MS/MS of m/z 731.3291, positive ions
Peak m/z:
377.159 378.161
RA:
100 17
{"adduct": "[2M+Na]+", "formula": "C19H22N4O3", "precursor_ion": "C38H44N8NaO6+", "fragments": "377.159 C19H22N4NaO3+", "instrument": "Bruker timsTOF Pro 2", "collision_energy": "stepped 20/40/60 eV", "ccs": "259.1"}
